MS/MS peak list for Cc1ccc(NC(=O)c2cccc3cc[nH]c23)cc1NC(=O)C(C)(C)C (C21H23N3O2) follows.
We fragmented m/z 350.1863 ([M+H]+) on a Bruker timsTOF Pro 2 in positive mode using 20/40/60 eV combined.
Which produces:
strong (>30%): 116.050 [C8H6N+] 144.045 [C9H6NO+]
medium (5-30%): 89.039 [C7H5+] 118.066 [C8H8N+] 233.129 [C13H17N2O2+] 332.177 [C21H22N3O+] 350.187 [C21H24N3O2+]
weak (<5%): 207.150 [C12H19N2O+]
CCS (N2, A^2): 191.1
